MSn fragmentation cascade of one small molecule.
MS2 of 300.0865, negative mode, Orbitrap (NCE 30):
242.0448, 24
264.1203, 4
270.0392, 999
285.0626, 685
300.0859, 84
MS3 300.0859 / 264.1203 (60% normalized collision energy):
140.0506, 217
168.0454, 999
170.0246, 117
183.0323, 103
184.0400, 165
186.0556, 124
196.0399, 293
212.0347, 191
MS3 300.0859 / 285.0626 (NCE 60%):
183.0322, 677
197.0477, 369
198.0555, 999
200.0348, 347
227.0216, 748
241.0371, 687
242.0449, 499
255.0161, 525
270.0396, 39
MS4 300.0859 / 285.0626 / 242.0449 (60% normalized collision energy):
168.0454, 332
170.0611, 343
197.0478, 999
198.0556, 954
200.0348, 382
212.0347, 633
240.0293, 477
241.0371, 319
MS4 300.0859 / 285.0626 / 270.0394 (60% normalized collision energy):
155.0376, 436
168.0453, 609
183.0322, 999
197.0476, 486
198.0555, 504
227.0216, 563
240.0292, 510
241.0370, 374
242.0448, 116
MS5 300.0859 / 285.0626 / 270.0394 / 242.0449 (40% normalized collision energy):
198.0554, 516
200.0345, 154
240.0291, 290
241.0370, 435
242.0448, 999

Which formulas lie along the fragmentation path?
C16H14NO5-, minus CH3 gives C15H11NO5-, minus C2H3O gives C13H8NO4-
C16H14NO5-, minus CH3 gives C15H11NO5-, minus CH3 gives C14H8NO5-, minus CO gives C13H8NO4-
ADDUCT: [M-H]-
FORMULA: C16H15NO5
NP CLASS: Alkaloids > Anthranilic acid alkaloids > Acridone alkaloids
NAME: 1,5-dihydroxy-2,3-dimethoxy-10-methyl-9-acridone
SMILES: COc1cc2c(c(O)c1OC)c(=O)c1cccc(O)c1n2C
